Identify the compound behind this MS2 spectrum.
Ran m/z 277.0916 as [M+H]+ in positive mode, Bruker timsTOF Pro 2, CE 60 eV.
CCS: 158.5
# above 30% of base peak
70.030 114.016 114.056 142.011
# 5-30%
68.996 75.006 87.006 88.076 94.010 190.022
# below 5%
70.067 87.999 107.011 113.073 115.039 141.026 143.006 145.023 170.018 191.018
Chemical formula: C10H11F3N4O2
Resolved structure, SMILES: O=C(Nc1ccc(C(F)(F)F)nn1)N1CCOCC1
Name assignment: N-[6-(trifluoromethyl)pyridazin-3-yl]morpholine-4-carboxamide
